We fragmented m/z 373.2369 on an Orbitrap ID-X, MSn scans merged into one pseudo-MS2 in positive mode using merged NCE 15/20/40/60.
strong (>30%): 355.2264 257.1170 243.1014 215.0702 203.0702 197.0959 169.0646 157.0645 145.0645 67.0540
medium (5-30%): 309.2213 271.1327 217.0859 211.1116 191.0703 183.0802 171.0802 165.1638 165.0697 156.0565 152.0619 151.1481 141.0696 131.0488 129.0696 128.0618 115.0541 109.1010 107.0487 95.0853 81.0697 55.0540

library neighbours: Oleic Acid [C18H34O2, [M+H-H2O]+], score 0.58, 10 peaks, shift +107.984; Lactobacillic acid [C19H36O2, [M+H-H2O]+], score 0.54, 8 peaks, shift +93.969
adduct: [M+H-H2O]+
neutral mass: 390.2406
formula: C23H34O5
fragments: 355.2264 C23H31O3+; 243.1014 C15H15O3+; 203.0702 C12H11O3+; 197.0959 C14H13O+; 169.0646 C12H9O+; 157.0645 C11H9O+; 145.0645 C10H9O+; 67.0540 C5H7+
neutral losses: H2O (water) to 355.2264
class: Benzenoids > Benzene and substituted derivatives > Phenoxyacetic acid derivatives
smiles: C(CCCC)C(O)CCC1C(O)CC2Cc3c(cccc3OCC(=O)O)CC21
name: Treprostinil
